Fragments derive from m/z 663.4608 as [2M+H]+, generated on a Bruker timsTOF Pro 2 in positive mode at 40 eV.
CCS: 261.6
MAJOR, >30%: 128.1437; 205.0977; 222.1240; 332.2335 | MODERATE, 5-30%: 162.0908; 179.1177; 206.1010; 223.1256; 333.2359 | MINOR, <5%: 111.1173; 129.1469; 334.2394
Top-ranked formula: C19H29N3O2. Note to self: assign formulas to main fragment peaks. 332.2335 C19H30N3O2+, 222.1240 C11H16N3O2+, 205.0977 C11H13N2O2+, 179.1177 C10H15N2O+, 162.0908 C10H12NO+, 128.1437 C8H18N+. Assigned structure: C1(NC(=O)NCCc2ccc(NC(C)=O)cc2)CC(C)CC(C)C1.
